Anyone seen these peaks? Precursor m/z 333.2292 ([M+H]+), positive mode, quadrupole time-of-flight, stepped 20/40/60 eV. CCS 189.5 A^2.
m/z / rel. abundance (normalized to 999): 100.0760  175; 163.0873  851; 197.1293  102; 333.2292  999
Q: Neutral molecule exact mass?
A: 332.2212
Q: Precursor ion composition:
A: C18H29N4O2+
Q: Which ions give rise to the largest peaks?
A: 197.1293 C10H17N2O2+; 163.0873 C9H11N2O+; 100.0760 C5H10NO+
Q: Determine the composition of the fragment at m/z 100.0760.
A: C5H10NO+
Q: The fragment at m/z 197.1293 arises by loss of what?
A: C8H12N2
Q: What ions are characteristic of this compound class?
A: 100.0760 = methylene-morpholinium
Q: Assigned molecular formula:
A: C18H28N4O2
Q: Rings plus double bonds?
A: 7
Q: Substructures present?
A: amide; tertiary amine; morpholine; pyrrolidine; pyrazole
Q: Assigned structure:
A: Cn1nc2c(c1C(=O)N1CCC(CN3CCOCC3)C1)CCCC2
